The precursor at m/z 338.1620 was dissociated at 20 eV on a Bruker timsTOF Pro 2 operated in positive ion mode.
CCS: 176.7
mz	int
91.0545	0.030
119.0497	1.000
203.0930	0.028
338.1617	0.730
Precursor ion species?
[M+H]+
Neutral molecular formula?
C18H19N5O2
Annotated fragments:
119.0497 C8H7O+
Structure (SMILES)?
c1cnc(-c2noc(C3CCCN(C(=O)c4ccc(C)cc4)C3)n2)[nH]1
